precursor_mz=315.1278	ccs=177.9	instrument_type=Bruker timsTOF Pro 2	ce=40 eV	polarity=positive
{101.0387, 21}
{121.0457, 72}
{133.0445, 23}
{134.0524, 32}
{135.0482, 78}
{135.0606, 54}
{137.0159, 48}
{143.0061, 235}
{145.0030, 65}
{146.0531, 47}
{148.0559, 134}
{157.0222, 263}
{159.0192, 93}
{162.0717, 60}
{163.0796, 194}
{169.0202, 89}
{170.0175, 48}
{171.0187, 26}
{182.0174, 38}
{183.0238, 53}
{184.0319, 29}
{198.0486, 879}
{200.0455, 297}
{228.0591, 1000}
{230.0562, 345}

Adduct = [M+H]+
Formula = C15H20ClFN2O2
Groups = amide, tertiary amine, benzene ring, morpholine, aryl fluoride, aryl chloride
Smiles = CCNC(=O)CCN1CCOC(c2ccc(F)c(Cl)c2)C1
